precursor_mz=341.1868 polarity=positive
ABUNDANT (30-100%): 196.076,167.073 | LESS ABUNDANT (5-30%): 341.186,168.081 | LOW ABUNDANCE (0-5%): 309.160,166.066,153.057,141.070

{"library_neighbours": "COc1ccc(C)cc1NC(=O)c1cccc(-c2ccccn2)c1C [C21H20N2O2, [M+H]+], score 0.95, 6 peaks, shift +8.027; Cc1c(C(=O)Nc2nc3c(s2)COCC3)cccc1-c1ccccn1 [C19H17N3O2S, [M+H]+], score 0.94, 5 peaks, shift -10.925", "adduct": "[M+H]+", "candidate_formulas": "C20H24N2O3 (+2.4 ppm), C15H24F4N2O2 (+6.3 ppm), C15H33ClN2S2 (+6.3 ppm), C17H25F5O (-8.9 ppm); 41 CHNOPSFCl formulas within 10 ppm", "formula": "C20H24N2O3", "fragments": "309.160 C19H21N2O2+; 196.076 C13H10NO+; 168.081 C12H10N+; 167.073 C12H9N+", "smiles": "COCC1CC(OC)CN1C(=O)c1cccc(-c2ccccn2)c1C", "instrument": "Bruker timsTOF Pro 2", "collision_energy": "20/40/60 eV combined", "ccs": "181.9"}
